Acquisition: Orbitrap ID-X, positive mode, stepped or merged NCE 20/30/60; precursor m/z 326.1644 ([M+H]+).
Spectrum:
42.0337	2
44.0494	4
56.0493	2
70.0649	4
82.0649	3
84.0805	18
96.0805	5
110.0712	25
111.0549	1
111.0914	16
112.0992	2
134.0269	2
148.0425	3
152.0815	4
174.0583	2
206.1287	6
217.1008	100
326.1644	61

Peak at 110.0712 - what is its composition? C5H8N3+. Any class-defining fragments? 84.0805 = tetrahydropyridinium (piperidine type). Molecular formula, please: C14H23N5O2S. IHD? 6. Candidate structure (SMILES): n1nc2n(c1CN1CCCC(NS(=O)(=O)C3CC3)C1)CCC2.
